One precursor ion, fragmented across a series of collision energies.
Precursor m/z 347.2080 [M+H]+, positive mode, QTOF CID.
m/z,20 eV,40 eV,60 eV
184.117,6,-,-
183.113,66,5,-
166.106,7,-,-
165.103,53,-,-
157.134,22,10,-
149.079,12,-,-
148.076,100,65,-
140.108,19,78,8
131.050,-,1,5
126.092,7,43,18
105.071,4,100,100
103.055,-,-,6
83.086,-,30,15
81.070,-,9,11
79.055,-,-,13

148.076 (C9H10NO+) dominates at low energy and 105.071 (C8H9+) at high energy.
Predicted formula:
C18H26N4O3
Any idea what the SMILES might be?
CNC(=O)C1CCC(NC(=O)NCc2ccc(CC(N)=O)cc2)CC1
